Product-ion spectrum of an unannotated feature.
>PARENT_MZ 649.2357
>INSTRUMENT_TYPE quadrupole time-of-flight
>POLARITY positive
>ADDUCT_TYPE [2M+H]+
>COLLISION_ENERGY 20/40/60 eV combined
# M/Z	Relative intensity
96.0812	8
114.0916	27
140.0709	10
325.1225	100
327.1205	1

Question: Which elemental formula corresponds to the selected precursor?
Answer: C30H41N4O8S2+
Question: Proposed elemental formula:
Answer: C15H20N2O4S
Question: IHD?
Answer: 7
Question: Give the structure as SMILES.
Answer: CS(=O)(=O)c1ccc(CNC(=O)N2CC3CCC(C2)O3)cc1
